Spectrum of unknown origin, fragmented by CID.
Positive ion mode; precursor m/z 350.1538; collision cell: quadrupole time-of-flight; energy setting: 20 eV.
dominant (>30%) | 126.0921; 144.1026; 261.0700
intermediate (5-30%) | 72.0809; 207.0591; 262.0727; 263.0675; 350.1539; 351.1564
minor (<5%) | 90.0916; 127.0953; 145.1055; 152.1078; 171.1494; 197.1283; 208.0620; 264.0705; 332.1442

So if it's [M+H]+, the molecule itself is 350.1538 - 1.0073 = 349.1465 Da.
Accurate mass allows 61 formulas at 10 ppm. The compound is C17H23N3O3S (+1.5 ppm, 8 rings plus double bonds).
Proposed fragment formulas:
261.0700 C13H13N2O2S+, loss of C4H11NO
207.0591 C10H11N2OS+, loss of C7H13NO2
144.1026 C7H14NO2+, loss of C10H10N2OS
126.0921 C7H12NO+, loss of C10H12N2O2S
72.0809 C4H10N+, loss of C13H14N2O3S
Matched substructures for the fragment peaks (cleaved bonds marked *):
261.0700 *C(=O)CCn1cnc2sc3c(c2c1=O)CCCC3
207.0591 *n1cnc2sc3c(c2c1=O)CCCC3
144.1026 *CCC(=O)N(C)C(C)CO
126.0921 *CCC(=O)N(C)C(C)C*
Output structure CC(CO)N(C)C(=O)CCn1cnc2sc3c(c2c1=O)CCCC3, formula C17H23N3O3S.
